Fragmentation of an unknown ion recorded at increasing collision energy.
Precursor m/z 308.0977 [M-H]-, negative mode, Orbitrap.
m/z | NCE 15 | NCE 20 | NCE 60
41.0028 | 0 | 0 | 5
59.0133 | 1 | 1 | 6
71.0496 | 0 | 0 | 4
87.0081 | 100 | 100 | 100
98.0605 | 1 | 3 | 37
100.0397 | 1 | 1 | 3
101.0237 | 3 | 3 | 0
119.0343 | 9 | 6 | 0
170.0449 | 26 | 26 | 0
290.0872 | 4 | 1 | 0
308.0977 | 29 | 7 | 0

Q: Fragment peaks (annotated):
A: 170.0449 C7H8NO4-; 98.0605 C5H8NO-; 87.0081 C3H3O3-
Q: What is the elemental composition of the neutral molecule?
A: C11H19NO9
Q: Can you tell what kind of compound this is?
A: Organooxygen compounds / Carbohydrates and carbohydrate conjugates
Q: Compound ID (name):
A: N-acetylneuraminic acid
Q: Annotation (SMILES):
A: CC(=O)NC1C(O)CC(O)(C(=O)O)OC1C(O)C(O)CO
Q: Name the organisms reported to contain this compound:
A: Homo sapiens
